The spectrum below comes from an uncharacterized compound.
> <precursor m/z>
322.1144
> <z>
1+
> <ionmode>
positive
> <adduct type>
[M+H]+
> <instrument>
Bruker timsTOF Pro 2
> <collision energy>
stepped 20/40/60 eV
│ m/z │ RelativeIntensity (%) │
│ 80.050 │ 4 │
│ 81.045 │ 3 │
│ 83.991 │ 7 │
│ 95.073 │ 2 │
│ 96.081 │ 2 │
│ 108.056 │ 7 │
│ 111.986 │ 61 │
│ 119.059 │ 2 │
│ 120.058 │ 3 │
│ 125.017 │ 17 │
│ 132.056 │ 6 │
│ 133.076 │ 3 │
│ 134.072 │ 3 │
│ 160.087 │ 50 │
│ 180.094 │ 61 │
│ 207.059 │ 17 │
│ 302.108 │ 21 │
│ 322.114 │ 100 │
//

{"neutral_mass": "321.1060", "precursor_ion": "C14H17FN5OS+", "fragments": "180.094 C9H11FN3+; 160.087 C9H10N3+; 111.986 C4H2NOS+", "formula": "C14H16FN5OS", "rdbe": "9", "groups": "amide; aniline nitrogen; pyrrolidine; thiazole", "smiles": "CN(CC1CC(F)CN1c1cccnn1)C(=O)c1cscn1"}
